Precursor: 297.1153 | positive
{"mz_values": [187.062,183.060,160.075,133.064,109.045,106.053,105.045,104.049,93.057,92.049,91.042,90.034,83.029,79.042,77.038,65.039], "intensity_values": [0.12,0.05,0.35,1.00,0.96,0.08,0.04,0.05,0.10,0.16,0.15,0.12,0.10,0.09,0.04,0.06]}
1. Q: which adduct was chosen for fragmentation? [M+H]+
2. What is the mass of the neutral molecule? 296.1073
3. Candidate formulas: C16H13FN4O (+2.3 ppm), C14H18FN2O2P (-3.3 ppm), C15H18ClFN2O (-3.9 ppm), C17H22Cl2 (-6.2 ppm), C13H17FN4OS (-9.1 ppm); 35 CHNOPSFCl formulas within 10 ppm
4. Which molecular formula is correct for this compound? C16H13FN4O
5. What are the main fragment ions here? 187.062 C9H7N4O+, 109.045 C7H6F+, 104.049 C7H6N+, 92.049 C6H6N+, 90.034 C6H4N+
6. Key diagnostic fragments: 109.045 = fluorobenzyl, 77.038 = phenyl
7. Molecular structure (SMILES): O=C(Cc1cccc(F)c1)Nc1cccc(-n2cnnc2)c1
8. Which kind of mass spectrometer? Bruker timsTOF Pro 2
9. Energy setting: 60 eV
10. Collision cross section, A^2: 178.1
